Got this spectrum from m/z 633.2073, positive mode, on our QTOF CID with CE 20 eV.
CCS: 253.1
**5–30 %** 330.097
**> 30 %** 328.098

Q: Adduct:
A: [2M+Na]+
Q: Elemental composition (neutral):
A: C16H19NO3S
